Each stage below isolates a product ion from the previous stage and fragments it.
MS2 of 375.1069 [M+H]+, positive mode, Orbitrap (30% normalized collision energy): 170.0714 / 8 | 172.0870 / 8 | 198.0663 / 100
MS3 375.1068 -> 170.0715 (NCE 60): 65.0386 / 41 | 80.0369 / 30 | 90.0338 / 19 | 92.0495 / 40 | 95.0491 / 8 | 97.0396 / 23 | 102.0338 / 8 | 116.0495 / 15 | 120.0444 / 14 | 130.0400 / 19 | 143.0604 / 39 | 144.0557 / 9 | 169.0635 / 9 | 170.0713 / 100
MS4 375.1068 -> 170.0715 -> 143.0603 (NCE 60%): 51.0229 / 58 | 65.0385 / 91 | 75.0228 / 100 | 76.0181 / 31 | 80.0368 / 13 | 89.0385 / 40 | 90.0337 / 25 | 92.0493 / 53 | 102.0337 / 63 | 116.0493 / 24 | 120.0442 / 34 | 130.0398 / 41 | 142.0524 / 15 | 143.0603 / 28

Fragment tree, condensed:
C18H14F3N4O2+ -(C8H6F3NO2)-> C10H8N3+ -(CHN)-> C9H7N2+
formula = C18H13F3N4O2
smiles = O=C(Nc1ccc(OC(F)F)cc1F)c1cccc(Nc2ncccn2)c1
